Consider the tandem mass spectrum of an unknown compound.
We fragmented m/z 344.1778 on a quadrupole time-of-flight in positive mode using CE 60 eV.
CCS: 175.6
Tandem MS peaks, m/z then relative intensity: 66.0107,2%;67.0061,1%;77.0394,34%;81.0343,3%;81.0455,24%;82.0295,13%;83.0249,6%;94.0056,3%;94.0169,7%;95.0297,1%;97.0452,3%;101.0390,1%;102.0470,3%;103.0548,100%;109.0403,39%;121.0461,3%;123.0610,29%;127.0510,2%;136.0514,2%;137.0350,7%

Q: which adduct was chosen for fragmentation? [M+H]+. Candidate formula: C19H22FN3O2. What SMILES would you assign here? COc1ccc(C(=O)N(CCc2cccc(F)c2)C2CCCC2)nn1.
